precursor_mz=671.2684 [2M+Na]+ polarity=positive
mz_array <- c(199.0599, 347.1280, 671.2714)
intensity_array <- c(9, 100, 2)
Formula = C18H17FN4O
Fragments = 347.1280 C18H17FN4NaO+
Rdbe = 12
Smiles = CN(C(=O)c1nccn2ccnc12)C(c1ccc(F)cc1)C1CC1
Name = N-[cyclopropyl(4-fluorophenyl)methyl]-N-methylimidazo[1,2-a]pyrazine-8-carboxamide
Instrument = Bruker timsTOF Pro 2
Collision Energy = stepped 20/40/60 eV
Ccs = 249.7
